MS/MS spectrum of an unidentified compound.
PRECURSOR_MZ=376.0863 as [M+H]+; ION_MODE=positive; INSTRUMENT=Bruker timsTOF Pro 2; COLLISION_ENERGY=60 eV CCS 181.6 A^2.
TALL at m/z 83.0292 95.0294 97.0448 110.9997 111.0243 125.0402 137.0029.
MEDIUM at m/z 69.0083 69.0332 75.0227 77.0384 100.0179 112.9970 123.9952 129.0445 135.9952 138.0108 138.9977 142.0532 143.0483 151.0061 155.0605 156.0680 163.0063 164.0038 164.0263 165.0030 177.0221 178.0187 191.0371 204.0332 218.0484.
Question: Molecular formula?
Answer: C18H15ClFN3O3
Question: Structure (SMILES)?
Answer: CCC(Oc1ccccc1F)C(=O)Nc1nonc1-c1ccc(Cl)cc1
Question: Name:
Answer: N-[4-(4-chlorophenyl)-1,2,5-oxadiazol-3-yl]-2-(2-fluorophenoxy)butanamide
